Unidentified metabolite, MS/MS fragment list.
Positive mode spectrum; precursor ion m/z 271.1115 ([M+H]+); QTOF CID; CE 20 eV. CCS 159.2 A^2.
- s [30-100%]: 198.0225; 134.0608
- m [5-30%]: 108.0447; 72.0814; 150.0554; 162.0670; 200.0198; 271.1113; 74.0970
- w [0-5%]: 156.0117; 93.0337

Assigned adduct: [M+H]+. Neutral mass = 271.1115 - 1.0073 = 270.1042 Da.
There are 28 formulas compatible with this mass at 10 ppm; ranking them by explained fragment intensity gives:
C12H18N2O3S +1.5 ppm, 97%
C10H12F2N6O +0.6 ppm, 92%
C12H16ClFN4 -2.0 ppm, 90%
C7H19ClN6OS +4.7 ppm, 87%
Highest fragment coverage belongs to C12H18N2O3S, which deviates by +1.5 ppm and has RDBE 5.
Peak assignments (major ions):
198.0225 C8H8NO3S+, loss of diethylamine (C4H11N)
156.0117 C6H6NO2S+, loss of C6H13NO
134.0608 C8H8NO+, loss of C4H11NO2S
74.0970 C4H12N+, loss of C8H7NO3S
72.0814 C4H10N+, loss of C8H9NO3S
Portions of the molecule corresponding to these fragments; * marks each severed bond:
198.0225 *S(=O)(=O)c1ccc(NC(C)=O)cc1
156.0117 *Nc1ccc(S(*)(=O)=O)cc1
134.0608 *c1ccc(NC(C)=O)cc1
74.0970 *N(CC)CC
The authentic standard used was N-[4-(diethylsulfamoyl)phenyl]acetamide, C12H18N2O3S, SMILES N(C(C)=O)c1ccc(S(=O)(=O)N(CC)CC)cc1.
